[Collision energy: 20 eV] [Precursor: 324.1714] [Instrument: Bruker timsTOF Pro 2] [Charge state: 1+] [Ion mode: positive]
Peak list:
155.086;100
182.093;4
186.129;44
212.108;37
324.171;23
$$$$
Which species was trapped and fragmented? [M+H]+. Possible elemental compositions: C19H21N3O2 (+2.3 ppm), C16H25ClF3N (+4.2 ppm), C13H23F2N3O4 (-4.8 ppm), C14H27FNO4P (-6.3 ppm), C14H19F2N7 (-8.9 ppm); 28 CHNOPSFCl formulas within 10 ppm. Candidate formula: C19H21N3O2. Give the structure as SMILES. Cc1cc(CNC(=O)N(C)CCc2cccc3ccccc23)on1. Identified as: 1-methyl-3-[(3-methyl-1,2-oxazol-5-yl)methyl]-1-[2-(naphthalen-1-yl)ethyl]urea.
